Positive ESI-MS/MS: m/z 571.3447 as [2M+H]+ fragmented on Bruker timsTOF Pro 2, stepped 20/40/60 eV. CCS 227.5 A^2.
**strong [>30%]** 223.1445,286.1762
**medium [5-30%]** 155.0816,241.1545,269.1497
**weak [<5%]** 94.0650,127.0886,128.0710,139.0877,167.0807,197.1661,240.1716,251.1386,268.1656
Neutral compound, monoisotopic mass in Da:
285.1689
Formula:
C13H23N3O4
Precursor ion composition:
C26H47N6O8+
Which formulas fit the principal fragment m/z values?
286.1762 C13H24N3O4+, 269.1497 C13H21N2O4+, 223.1445 C12H19N2O2+
How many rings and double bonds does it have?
4
Inferred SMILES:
C(C)C(C)C(NC(=O)C1CCCN(C(N)=O)C1)C(=O)O
Library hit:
(2S,3S)-2-[(1-carbamoylpiperidin-3-yl)formamido]-3-methylpentanoic acid
